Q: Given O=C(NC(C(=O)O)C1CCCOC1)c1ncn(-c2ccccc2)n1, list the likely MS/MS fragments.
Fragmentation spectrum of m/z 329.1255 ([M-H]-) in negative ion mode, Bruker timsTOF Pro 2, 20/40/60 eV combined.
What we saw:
m/z = 92.0496 y = 0.06
m/z = 117.0461 y = 0.30
m/z = 119.0627 y = 0.05
m/z = 144.0569 y = 0.81
m/z = 329.1249 y = 1.00
